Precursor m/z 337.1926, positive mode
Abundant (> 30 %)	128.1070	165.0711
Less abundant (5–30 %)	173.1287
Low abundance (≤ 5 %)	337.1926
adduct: [M+H]+
candidate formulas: C11H25FN8OS (-0.8 ppm), C18H25FN2O3 (+1.2 ppm), C15H26F2N2O4 (-2.2 ppm); 16 CHNOPSFCl formulas within 5 ppm
formula: C18H25FN2O3
fragments: 173.1287 C8H17N2O2+, 165.0711 C10H10FO+, 128.1070 C7H14NO+
smiles: C1COCCN1C(C)(C)C(=O)NC1CCCOc2cc(F)ccc21
instrument: Orbitrap ID-X
collision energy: NCE 30
